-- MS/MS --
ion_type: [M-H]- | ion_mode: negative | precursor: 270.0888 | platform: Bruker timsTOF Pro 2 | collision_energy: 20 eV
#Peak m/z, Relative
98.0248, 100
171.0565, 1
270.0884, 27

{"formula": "C14H13N3O3", "fragments": "98.0248 C4H4NO2-", "smiles": "N#Cc1cccc(NC(=O)CCN2C(=O)CCC2=O)c1", "name": "N-(3-cyanophenyl)-3-(2,5-dioxopyrrolidin-1-yl)propanamide"}
